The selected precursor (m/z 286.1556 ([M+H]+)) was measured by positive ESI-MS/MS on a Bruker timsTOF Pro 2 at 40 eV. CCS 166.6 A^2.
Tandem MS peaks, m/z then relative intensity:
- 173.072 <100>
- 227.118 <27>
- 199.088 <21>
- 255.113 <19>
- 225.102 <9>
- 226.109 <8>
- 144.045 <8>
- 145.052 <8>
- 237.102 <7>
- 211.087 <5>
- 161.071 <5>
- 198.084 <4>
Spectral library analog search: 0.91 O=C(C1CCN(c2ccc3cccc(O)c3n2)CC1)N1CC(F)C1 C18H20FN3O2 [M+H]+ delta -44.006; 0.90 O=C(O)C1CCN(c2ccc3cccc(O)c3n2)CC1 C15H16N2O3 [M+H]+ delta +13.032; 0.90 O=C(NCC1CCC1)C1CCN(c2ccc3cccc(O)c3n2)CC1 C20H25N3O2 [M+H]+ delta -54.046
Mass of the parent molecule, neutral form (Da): 285.1477
Possible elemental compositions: C16H19N3O2 (+2.1 ppm), C13H23ClF3N (+4.2 ppm), C11H20ClN7 (+5.1 ppm); 21 CHNOPSFCl formulas within 10 ppm
Chemical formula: C16H19N3O2
Give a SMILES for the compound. CNC(=O)C1CCN(c2ccc3cccc(O)c3n2)CC1
